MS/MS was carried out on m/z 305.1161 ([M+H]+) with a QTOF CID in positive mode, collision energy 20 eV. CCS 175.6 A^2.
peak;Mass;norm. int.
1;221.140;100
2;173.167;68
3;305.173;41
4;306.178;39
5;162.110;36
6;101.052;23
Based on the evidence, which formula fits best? C15H17ClN4O. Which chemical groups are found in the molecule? amide; secondary amine; benzene ring; piperazine; pyrazole; aryl chloride. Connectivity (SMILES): CC1CN(C(=O)c2c[nH]nc2-c2ccccc2Cl)CCN1.
